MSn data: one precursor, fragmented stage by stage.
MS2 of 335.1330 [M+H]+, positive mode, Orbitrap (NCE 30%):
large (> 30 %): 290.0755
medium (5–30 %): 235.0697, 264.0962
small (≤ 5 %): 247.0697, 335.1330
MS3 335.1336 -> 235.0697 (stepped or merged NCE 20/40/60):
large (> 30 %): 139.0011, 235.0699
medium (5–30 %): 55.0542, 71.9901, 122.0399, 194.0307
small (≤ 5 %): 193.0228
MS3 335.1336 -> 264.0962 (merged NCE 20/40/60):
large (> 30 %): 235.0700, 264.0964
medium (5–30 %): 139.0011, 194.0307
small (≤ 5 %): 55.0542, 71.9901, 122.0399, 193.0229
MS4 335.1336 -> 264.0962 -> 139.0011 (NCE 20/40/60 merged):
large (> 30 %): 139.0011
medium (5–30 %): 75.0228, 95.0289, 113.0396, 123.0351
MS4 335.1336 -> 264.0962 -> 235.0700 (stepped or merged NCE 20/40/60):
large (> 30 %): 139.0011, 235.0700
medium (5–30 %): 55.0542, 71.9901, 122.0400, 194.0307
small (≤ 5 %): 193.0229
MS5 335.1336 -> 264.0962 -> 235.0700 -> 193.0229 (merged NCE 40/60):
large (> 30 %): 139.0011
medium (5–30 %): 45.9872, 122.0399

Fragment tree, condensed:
C16H20FN4OS+ -(C4H8N2O)-> C12H12FN2S+
C16H20FN4OS+ -(C3H5NO)-> C13H15FN3S+ -(CH3N)-> C12H12FN2S+ -(C3H6)-> C9H6FN2S+
formula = C16H19FN4OS
smiles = CCNC(=O)N1CCCC(c2nnc(-c3ccccc3F)s2)C1
